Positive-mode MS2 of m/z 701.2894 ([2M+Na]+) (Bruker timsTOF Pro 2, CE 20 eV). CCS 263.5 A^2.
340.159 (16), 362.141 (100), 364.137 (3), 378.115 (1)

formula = C17H25NO4S
fragments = 362.141 C17H25NNaO4S+
